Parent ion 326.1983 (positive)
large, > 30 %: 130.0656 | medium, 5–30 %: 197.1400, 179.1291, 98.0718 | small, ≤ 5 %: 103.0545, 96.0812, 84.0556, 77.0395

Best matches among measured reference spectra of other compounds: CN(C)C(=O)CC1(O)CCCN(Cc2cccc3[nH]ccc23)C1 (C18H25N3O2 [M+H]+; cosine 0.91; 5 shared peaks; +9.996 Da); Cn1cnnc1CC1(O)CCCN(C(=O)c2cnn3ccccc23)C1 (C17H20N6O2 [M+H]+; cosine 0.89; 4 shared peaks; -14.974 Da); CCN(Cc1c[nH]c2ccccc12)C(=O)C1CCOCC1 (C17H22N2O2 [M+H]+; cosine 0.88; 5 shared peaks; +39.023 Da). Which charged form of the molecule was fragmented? [M+H]+. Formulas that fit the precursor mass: C18H23N5O (+2.3 ppm), C12H25F2N5O3 (-4.7 ppm), C14H29ClFN3O2 (-6.8 ppm), C15H29F2NO2S (+7.1 ppm); 21 CHNOPSFCl formulas within 10 ppm. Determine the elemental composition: C18H23N5O. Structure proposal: Cn1cnnc1CC1(O)CCCN(Cc2cccc3[nH]ccc23)C1. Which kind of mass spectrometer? Bruker timsTOF Pro 2. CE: 40 eV. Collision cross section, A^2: 175.0.
